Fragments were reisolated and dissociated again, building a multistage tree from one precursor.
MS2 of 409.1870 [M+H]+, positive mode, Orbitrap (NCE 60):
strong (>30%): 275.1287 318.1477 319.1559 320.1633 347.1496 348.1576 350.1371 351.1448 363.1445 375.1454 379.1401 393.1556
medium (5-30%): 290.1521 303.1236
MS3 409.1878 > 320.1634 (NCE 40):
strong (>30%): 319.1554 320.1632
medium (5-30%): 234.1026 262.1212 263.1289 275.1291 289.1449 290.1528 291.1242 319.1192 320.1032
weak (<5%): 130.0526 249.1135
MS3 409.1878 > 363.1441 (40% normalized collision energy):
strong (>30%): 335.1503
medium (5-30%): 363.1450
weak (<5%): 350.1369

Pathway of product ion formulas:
C22H25N4O4+ -(C2H6O)-> C20H19N4O3+
Question: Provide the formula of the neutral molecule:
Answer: C22H24N4O4
Question: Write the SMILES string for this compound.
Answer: COc1cc(-c2cc(-c3ccncc3)nc(N3CCOCC3)n2)cc(OC)c1OC
